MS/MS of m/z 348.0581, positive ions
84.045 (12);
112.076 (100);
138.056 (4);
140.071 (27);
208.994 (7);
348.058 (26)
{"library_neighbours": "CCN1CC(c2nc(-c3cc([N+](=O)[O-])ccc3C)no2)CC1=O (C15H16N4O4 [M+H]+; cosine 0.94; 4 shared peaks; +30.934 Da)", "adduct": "[M+H]+", "neutral_mass": "347.0495", "formula": "C16H14ClN3O2S", "smiles": "CCN1CC(c2nc(-c3sc4ccccc4c3Cl)no2)CC1=O", "name": "4-[3-(3-chloro-1-benzothiophen-2-yl)-1,2,4-oxadiazol-5-yl]-1-ethylpyrrolidin-2-one", "instrument": "Bruker timsTOF Pro 2", "collision_energy": "20 eV"}
